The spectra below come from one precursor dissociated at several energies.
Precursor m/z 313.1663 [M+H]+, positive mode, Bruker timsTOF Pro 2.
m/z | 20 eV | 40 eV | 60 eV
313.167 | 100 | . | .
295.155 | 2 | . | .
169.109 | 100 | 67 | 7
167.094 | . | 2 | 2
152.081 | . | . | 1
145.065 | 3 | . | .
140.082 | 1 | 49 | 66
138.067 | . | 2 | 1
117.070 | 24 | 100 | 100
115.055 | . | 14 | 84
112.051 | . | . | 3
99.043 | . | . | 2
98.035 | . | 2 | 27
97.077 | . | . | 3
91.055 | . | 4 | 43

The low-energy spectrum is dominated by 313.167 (C17H21N4O2+), the high-energy spectrum by 117.070 (C9H9+).
Formula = C17H20N4O2
Name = 5-[1-(2,3-dihydro-1H-indene-2-carbonyl)piperidin-3-yl]-2,3-dihydro-1H-1,2,4-triazol-3-one
Smiles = O=C(C1Cc2ccccc2C1)N1CCCC(c2nc(=O)[nH][nH]2)C1
